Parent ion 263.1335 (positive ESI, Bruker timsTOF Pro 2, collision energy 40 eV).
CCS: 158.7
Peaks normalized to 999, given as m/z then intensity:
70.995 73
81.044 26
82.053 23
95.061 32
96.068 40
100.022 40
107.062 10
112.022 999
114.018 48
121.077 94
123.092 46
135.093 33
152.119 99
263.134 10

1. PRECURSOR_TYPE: [M+H]+
2. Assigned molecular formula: C13H18N4S
3. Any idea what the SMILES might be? Cc1ncc(CNCC2CCc3nccn3C2)s1
